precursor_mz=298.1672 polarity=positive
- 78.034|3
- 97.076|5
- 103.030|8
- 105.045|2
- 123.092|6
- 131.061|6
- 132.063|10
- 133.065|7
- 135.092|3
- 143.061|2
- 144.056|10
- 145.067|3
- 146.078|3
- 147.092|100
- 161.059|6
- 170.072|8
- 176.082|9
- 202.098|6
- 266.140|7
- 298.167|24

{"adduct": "[M+H]+", "neutral_mass": "297.1590", "candidate_formulas": "C8H21ClFN9 (+2.3 ppm), C16H19N5O (+3.2 ppm), C13H23N5OS (-8.1 ppm), C13H25F2NO2S (+8.5 ppm); 19 CHNOPSFCl formulas within 10 ppm", "formula": "C16H19N5O", "neutral_losses": "CH4O (methanol) to 266.140", "smiles": "n1cccc(C#N)c1N1CC(OC)CC1c1nc(C)c(C)[nH]1", "instrument": "Bruker timsTOF Pro 2", "collision_energy": "stepped 20/40/60 eV", "ccs": "168.5"}
